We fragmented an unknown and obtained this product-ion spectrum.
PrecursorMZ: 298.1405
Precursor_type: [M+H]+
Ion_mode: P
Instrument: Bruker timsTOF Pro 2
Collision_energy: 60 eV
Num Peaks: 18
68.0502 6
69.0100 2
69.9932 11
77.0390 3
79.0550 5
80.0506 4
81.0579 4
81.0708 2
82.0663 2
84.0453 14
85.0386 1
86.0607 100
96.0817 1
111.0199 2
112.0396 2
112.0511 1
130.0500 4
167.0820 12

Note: [M+H]+ assumed; M = 298.1405 - 1.0073 = 297.1332 Da.
The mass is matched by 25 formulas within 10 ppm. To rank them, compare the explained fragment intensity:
C13H19N3O5 +2.5 ppm, 100%
C11H16FN7O2 -5.8 ppm, 100%
C12H20N5O2P -7.5 ppm, 100%
C12H22F2NO3P +9.0 ppm, 98%
Rather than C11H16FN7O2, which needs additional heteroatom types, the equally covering C13H19N3O5 is selected (+2.5 ppm, RDBE 6).
Peak-by-peak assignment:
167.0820 C8H11N2O2+, loss of C5H9NO3
130.0500 C5H8NO3+, loss of C8H12N2O2
86.0607 C4H8NO+, loss of C9H12N2O4
84.0453 C4H6NO+, loss of C9H14N2O4
81.0579 C5H7N+, loss of C8H13N2O5
80.0506 C5H6N+, loss of C8H14N2O5
68.0502 C4H6N+, loss of C9H14N2O5
Bond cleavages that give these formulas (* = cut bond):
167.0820 *C(=O)Nc1cc(C(C)(C)C)on1
130.0500 *N1CCOC(C(=O)O)C1
86.0607 *C1CN(*)CCO1
84.0453 *C1CN(*)CCO1
Best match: CC(C)(C)c1cc(NC(=O)N2CCOC(C(=O)O)C2)no1 [C13H19N3O5]
